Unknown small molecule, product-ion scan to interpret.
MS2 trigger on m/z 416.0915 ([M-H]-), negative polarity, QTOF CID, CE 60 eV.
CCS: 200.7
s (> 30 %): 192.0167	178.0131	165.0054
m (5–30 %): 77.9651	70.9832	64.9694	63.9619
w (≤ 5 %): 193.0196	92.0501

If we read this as [M-H]-, the neutral should be 416.0915 + 1.0073 = 417.0988 Da.
216 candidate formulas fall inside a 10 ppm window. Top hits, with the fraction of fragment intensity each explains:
C21H24NO2PS2 +0.4 ppm, 100%
C14H20ClN7O4S +0.4 ppm, 100%
C20H20FN3O2S2 +1.6 ppm, 100%
C19H19N3O6S -1.6 ppm, 100%
Fragment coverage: C20H20FN3O2S2 equals C19H19N3O6S. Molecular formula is C20H20FN3O2S2 (+1.6 ppm, RDBE 12).
Fragment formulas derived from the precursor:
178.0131 C9H5FNS-, loss of C11H14N2O2S
92.0501 C6H6N-, loss of C14H13FN2O2S2
77.9651 NO2S-, loss of C20H19FN2S
70.9832 C2HNS-, loss of C18H18FN2O2S
64.9694 HO2S-, loss of C20H18FN3S
63.9619 O2S-, loss of C20H19FN3S
Substructures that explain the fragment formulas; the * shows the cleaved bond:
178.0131 *c1csc(-c2ccc(F)cc2)n1
92.0501 *N(*)c1ccccc1
77.9651 *NS(*)(=O)=O
Formula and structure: C20H20FN3O2S2; O=S(=O)(NCC1CCN(c2ccccc2)C1)c1csc(-c2ccc(F)cc2)n1
